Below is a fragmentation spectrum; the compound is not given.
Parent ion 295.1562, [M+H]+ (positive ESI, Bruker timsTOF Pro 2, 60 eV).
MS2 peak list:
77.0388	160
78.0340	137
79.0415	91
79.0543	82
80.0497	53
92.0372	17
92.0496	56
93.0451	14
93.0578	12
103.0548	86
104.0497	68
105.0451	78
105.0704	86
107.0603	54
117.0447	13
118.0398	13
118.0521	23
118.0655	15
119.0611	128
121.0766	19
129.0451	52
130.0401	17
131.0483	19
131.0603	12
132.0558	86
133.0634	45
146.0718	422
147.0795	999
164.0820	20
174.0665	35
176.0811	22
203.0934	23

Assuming [M+H]+, subtracting the adduct gives 295.1562 - 1.0073 = 294.1489 Da for the neutral.
10 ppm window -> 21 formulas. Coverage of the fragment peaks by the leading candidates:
C14H19FN4O2 -1.0 ppm, 100%
C15H23N2O2P -2.7 ppm, 93%
C17H18N4O +2.9 ppm, 100%
C10H15FN10 +8.2 ppm, 100%
C14H22N4OS -8.5 ppm, 100%
Fragment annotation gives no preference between C17H18N4O and C10H15FN10; C17H18N4O is the formula (+2.9 ppm, RDBE 11).
My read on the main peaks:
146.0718 C8H8N3+, loss of C9H11NO
132.0558 C7H6N3+, loss of C10H13NO
129.0451 C8H5N2+, loss of C9H14N2O
105.0704 C8H9+, loss of C9H10N4O
103.0548 C8H7+, loss of C9H12N4O
79.0543 C6H7+, loss of C11H12N4O
77.0388 C6H5+, loss of C11H14N4O; phenyl
Give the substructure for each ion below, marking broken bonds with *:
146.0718 *c1cnc2c(c1)c(C)nn2C
105.0704 *CCc1ccccc1
103.0548 *CCc1ccccc1
79.0543 *c1ccccc1
Thus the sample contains 1,3-dimethyl-N-(2-phenylethyl)-1H-pyrazolo[3,4-b]pyridine-5-carboxamide (C17H18N4O), drawn as Cc1nn(C)c2ncc(C(=O)NCCc3ccccc3)cc12.
